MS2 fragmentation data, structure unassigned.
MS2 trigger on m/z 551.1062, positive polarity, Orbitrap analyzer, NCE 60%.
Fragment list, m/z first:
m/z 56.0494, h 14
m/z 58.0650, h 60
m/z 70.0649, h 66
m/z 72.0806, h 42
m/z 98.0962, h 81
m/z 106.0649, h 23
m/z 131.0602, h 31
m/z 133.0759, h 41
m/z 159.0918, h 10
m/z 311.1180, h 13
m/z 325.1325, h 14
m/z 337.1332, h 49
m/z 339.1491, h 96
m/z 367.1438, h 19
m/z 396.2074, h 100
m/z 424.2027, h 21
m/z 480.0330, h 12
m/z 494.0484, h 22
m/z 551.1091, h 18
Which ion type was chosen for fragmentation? [M+H]+
State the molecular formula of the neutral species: C25H23IN6O
Suggested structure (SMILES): CN1CCN(c2ccc3nc(-c4ccc5nc(-c6ccc(O)c(I)c6)[nH]c5c4)[nH]c3c2)CC1
